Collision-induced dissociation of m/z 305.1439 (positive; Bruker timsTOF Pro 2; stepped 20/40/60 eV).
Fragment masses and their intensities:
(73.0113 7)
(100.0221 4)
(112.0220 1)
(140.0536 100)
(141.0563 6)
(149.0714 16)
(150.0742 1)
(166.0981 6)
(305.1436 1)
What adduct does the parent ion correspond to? [M+H]+
Computed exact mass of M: 304.1358
What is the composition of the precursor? C15H21N4OS+
Which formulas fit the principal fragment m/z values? 166.0981 C8H12N3O+, 149.0714 C8H9N2O+, 140.0536 C7H10NS+
Looking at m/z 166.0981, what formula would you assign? C8H12N3O+
Loss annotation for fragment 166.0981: C7H9NS
What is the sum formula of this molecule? C15H20N4OS
How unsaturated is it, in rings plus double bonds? 8
Groups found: amide, pyrazole, thiazole
Substance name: N-[2-(5-methyl-1,3-thiazol-2-yl)propan-2-yl]-4H,5H,6H,7H-pyrazolo[1,5-a]pyridine-2-carboxamide
Proposed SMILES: Cc1cnc(C(C)(C)NC(=O)c2cc3n(n2)CCCC3)s1
